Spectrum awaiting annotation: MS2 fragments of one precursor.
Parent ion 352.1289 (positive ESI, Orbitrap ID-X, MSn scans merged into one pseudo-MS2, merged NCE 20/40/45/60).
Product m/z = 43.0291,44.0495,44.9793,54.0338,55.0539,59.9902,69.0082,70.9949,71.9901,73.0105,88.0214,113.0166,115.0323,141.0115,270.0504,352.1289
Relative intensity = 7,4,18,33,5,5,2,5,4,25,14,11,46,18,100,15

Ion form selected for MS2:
[M+H]+
Give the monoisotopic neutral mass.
351.1217
Parent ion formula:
C17H20F2N3OS+
MS2 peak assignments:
270.0504 C11H10F2N3OS+, 115.0323 C4H7N2S+, 54.0338 C3H4N+
What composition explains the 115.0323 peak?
C4H7N2S+
Determine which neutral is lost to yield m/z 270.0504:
C6H10
State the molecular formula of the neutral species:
C17H19F2N3OS
From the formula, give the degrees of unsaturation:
9
Groups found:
amide; benzene ring; thiazole; aryl fluoride
What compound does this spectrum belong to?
2-(cyclohexylamino)-N-(2,4-difluorophenyl)-4-methyl-1,3-thiazole-5-carboxamide
Structure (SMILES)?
Cc1nc(NC2CCCCC2)sc1C(=O)Nc1ccc(F)cc1F
